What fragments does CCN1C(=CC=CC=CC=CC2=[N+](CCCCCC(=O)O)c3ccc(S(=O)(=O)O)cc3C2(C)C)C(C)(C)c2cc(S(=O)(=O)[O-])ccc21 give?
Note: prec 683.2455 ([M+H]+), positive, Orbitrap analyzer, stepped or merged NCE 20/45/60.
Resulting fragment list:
69.0695 494 C5H9+
84.0440 999
119.0852 479 C9H11+
130.0495 555
182.0964 320 C13H12N+
224.0377 363 C10H10NO3S+
232.1121 276
252.0690 997 C12H14NO3S+
268.0934 665
269.0963 307
278.0848 297 C14H16NO3S+
683.2460 311 C35H43N2O8S2+
